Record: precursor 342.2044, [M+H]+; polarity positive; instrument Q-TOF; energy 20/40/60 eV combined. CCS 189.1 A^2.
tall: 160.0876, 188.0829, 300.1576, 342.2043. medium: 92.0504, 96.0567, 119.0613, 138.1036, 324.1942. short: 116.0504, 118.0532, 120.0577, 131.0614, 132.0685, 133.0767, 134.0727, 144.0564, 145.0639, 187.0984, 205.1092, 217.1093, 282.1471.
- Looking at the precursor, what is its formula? C17H24N7O+
- Can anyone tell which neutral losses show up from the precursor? C3H6 (propene) to 300.1576
- Candidate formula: C17H23N7O
- What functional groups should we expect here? amide, pyridine, pyrazole
- Known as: 1,3,6-trimethyl-N-{2-[4-(propan-2-yl)-4H-1,2,4-triazol-3-yl]ethyl}-1H-pyrazolo[3,4-b]pyridine-4-carboxamide
- Please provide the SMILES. c1(C(=O)NCCc2nncn2C(C)C)cc(C)nc2c1c(C)nn2C
